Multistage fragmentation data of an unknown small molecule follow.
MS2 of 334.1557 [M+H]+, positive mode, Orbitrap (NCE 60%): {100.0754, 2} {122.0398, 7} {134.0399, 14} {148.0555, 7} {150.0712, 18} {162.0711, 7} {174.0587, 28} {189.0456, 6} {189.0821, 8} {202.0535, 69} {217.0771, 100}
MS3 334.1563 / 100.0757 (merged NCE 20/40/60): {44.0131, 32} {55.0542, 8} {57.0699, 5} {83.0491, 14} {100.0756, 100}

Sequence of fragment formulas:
C17H21FN3O3+, minus C12H11FN2O2 gives C5H10NO+
- What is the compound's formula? C17H20FN3O3
- Structure, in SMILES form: CCc1c(C(=O)NCC(C)CC(=O)O)cnn1-c1ccc(F)cc1
